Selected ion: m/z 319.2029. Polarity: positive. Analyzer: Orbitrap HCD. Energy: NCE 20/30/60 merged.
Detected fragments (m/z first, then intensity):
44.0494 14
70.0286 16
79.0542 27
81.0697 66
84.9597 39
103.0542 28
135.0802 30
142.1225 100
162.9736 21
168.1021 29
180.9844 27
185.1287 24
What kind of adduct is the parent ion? [M+H]+. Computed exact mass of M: 318.1943. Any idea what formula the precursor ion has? C18H27N2O3+. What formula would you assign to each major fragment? 185.1287 C9H17N2O2+; 168.1021 C9H14NO2+; 142.1225 C8H16NO+; 135.0802 C9H11O+; 103.0542 C8H7+; 81.0697 C6H9+; 79.0542 C6H7+; 70.0286 C3H4NO+. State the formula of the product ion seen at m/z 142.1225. C8H16NO+. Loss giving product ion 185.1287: C9H10O. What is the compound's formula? C18H26N2O3. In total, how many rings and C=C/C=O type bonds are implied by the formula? 7. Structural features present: methoxy; urea; benzene ring. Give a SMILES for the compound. c1cccc(C(COC)NC(=O)N2CCOCC3(CCC3)C2)c1.
